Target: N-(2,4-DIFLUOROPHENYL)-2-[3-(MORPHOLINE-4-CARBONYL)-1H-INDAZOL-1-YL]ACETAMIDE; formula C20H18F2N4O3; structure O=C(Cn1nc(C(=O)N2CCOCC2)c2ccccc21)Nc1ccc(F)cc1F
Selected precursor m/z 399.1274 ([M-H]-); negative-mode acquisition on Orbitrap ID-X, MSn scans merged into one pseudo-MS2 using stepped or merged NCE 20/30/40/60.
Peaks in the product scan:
DOMINANT: 116.014 [C7H2NO-],136.020 [C7H3FNO-],399.127 [C20H17F2N4O3-]
INTERMEDIATE: 65.003 [C4HO-],65.998 [C3NO-],88.019 [C6H2N-],129.046 [C8H5N2-],379.120 [C20H16FN4O3-]
